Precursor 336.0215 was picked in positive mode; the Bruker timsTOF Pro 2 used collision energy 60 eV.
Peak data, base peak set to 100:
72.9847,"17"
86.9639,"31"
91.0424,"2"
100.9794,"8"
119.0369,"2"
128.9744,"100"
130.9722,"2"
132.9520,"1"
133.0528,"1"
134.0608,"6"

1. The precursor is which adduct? [M+H]+
2. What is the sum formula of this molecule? C14H10ClN3O3S
3. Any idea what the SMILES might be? COc1ccc(-c2nsc(NC(=O)c3ccoc3Cl)n2)cc1
